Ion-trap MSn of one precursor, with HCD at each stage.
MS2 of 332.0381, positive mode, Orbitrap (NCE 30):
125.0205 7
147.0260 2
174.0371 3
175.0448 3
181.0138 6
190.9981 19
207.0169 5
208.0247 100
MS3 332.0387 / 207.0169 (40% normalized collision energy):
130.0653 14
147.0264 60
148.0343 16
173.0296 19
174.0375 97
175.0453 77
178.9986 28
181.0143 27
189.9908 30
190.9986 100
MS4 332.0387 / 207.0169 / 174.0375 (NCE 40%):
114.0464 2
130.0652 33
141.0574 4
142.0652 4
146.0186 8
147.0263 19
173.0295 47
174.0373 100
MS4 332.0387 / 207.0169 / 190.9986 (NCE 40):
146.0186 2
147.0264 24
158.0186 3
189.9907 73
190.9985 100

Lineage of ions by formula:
C14H13F3NOS2+, minus C4H4F3O gives C10H9NS2+, minus HS gives C10H8NS+
C14H13F3NOS2+, minus C4H4F3O gives C10H9NS2+, minus H2N gives C10H7S2+
Selected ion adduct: [M+H-H2O]+
Composition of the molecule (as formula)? C14H14F3NO2S2
Candidate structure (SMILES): O=C(CCC(F)(F)F)NCC(O)c1ccc(-c2ccsc2)s1
